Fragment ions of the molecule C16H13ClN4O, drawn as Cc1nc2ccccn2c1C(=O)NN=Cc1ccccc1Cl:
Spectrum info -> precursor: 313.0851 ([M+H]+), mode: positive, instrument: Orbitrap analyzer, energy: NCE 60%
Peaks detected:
BIG PEAKS [over 30%]: 96.0443 132.0681 133.0759
MID-SIZE PEAKS [5 to 30%]: 79.0416 82.0651 119.0603 131.0603 148.0630 158.0712 174.0661 175.0739 176.0818
